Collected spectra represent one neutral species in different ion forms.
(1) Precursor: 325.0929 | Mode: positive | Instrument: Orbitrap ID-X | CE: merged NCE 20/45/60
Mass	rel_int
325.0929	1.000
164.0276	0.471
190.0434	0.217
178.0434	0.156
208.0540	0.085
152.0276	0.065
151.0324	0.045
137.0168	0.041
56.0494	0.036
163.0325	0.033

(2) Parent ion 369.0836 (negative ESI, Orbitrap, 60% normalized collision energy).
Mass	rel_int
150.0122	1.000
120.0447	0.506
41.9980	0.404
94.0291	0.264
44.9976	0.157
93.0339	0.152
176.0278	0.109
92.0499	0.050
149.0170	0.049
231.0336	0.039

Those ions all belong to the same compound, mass 324.0856 from 325.0929 as [M+H]+, 324.0854 from 369.0836 as [M+HCOO]-.
Q: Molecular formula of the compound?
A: C14H14F2N4OS
Q: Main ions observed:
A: from the [M+HCOO]- precursor, 94.0291 C5H4NO-; 93.0339 C6H5O-; 92.0499 C6H6N-; 41.9980 CNO-
Q: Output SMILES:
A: O=C(NC1CN(c2ncnc3ccsc23)C1)C1CC(F)(F)C1
